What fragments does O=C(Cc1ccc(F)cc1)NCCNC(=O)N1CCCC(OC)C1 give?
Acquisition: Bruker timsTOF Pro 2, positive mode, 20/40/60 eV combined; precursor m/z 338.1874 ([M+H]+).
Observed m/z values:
70.0658 / 6 C4H8N+
82.0656 / 5 C5H8N+
84.0813 / 44 C5H10N+
87.0557 / 50 C3H7N2O+
109.0453 / 31 C7H6F+
110.0604 / 2 C6H8NO+
116.1075 / 100 C6H14NO+
142.0869 / 16 C7H12NO2+
179.0982 / 13 C10H12FN2+
180.0828 / 2 C10H11FNO+
185.1290 / 3 C9H17N2O2+
223.0883 / 17 C11H12FN2O2+
338.1876 / 15 C17H25FN3O3+
Ion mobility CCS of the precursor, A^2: 183.6
